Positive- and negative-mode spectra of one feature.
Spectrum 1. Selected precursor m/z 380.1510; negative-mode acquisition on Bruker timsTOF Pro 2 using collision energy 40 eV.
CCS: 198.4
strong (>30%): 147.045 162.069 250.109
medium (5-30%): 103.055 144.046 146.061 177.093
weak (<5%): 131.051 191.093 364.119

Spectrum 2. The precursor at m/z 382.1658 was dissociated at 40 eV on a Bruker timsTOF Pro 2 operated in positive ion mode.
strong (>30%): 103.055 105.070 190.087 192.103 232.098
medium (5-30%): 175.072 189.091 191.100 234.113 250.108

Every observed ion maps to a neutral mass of 381.1583 from 380.1510 as [M-H]-, 381.1585 from 382.1658 as [M+H]+.
Q: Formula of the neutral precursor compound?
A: C22H23NO5
Q: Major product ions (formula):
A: from the [M+H]+ precursor, 232.098 C13H14NO3+, 192.103 C11H14NO2+, 190.087 C11H12NO2+, 105.070 C8H9+, 103.055 C8H7+
Q: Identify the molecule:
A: 2-(2-{bicyclo[4.2.0]octa-1,3,5-triene-7-carbonyl}-6,7-dimethoxy-1,2,3,4-tetrahydroisoquinolin-1-yl)acetic acid
Q: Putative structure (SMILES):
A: COc1cc2c(cc1OC)C(CC(=O)O)N(C(=O)C1Cc3ccccc31)CC2
